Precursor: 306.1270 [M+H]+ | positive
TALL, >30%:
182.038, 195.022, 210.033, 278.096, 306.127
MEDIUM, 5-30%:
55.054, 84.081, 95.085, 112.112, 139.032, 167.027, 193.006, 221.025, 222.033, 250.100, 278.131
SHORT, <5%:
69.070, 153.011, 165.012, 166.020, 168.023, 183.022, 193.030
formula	C15H19N3O2S
fragments	278.096 C13H16N3O2S+; 210.033 C8H8N3O2S+; 195.022 C8H7N2O2S+; 182.038 C7H8N3OS+; 139.032 C6H7N2S+
smiles	CCC1(CNC(=O)c2cnc3c(c2)NC(=O)CS3)CCC1
instrument	Orbitrap ID-X
collision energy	NCE 45
